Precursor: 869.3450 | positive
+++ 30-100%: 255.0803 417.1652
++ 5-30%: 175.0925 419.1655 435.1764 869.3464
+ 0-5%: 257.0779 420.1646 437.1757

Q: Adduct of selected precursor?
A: [2M+H]+
Q: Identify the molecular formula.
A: C22H27FN2O4S
Q: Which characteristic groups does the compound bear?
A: amide, alcohol, sulfonamide, benzene ring, piperidine, aryl fluoride
Q: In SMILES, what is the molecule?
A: N1(S(=O)(=O)c2cccc(C(=O)N(C)CC)c2)CCC(O)(Cc2ccccc2F)CC1
Q: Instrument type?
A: Bruker timsTOF Pro 2
Q: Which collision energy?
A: 20/40/60 eV combined
Q: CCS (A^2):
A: 285.1
